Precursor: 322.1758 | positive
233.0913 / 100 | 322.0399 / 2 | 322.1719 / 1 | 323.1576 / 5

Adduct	[M+H]+
Candidate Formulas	C14H25F2N3OS (-0.4 ppm), C16H23N3O4 (-1.0 ppm), C11H23F4N3O3 (+3.0 ppm); 14 CHNOPSFCl formulas within 5 ppm
Formula	C16H23N3O4
Smiles	COc1cc(CNC(C)(C)CO)ccc1OCc1nc(C)no1
Instrument	Orbitrap ID-X
Collision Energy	NCE 20%
